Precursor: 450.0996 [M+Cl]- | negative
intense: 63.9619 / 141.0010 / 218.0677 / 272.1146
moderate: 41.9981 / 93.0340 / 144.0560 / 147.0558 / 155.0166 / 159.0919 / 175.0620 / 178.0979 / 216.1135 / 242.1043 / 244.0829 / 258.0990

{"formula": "C19H21N5O4S", "fragments": "272.1146 C13H14N5O2-, 244.0829 C11H10N5O2-, 218.0677 C9H8N5O2-, 178.0979 C9H12N3O-, 63.9619 O2S-", "diagnostic_ions": "41.9981 = cyanate", "groups": "amide; sulfone; benzene ring; pyrazole", "smiles": "n1(-c2ccc(=O)[nH]n2)ncc(C(=O)NC(CC)CS(=O)(=O)c2ccccc2)c1C", "instrument": "Orbitrap ID-X", "collision_energy": "60% (normalized)"}
